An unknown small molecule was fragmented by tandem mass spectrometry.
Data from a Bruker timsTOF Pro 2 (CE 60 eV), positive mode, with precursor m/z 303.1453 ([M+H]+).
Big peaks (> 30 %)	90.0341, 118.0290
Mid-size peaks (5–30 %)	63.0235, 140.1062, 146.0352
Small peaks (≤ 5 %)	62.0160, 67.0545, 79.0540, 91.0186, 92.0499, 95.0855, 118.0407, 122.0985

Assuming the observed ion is [M+H]+, M is 303.1453 - 1.0073 = 302.1380 Da.
Mass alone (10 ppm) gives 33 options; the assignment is C15H18N4O3, error +0.4 ppm, RDBE 9.
Fragment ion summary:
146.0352 C7H4N3O+, loss of C8H15NO2
140.1062 C8H14NO+, loss of C7H5N3O2
118.0407 C6H4N3+, loss of C9H15NO3
91.0186 C6H3O+, loss of C9H16N4O2
90.0341 C6H4N+, loss of C9H15N3O3
63.0235 C5H3+, loss of C10H16N4O3
Substructures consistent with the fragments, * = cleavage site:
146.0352 *C(=O)c1ccc2[nH]nnc2c1
118.0407 *c1ccc2[nH]nnc2c1
Conclusion: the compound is O=C(O)CCC1CCCCN1C(=O)c1ccc2[nH]nnc2c1, formula C15H18N4O3.
